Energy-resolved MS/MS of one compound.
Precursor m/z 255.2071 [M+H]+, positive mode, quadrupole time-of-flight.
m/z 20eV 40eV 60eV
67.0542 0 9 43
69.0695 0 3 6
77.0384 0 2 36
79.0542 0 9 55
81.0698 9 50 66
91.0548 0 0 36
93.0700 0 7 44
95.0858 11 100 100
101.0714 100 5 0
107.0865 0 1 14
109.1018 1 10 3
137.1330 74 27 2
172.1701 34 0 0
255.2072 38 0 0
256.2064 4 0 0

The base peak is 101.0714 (C4H9N2O+) when the collision energy is low and 95.0858 (C7H11+) when it is high.
Fragment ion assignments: 172.1701 C10H22NO+; 137.1330 C10H17+; 109.1018 C8H13+; 107.0865 C8H11+; 101.0714 C4H9N2O+; 95.0858 C7H11+; 93.0700 C7H9+; 81.0698 C6H9+. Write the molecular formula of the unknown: C14H26N2O2. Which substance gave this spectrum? 3-cyclopropyl-1-[1-(hydroxymethyl)-3,3,5-trimethylcyclohexyl]urea. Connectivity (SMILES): CC1CC(C)(C)CC(CO)(NC(=O)NC2CC2)C1.
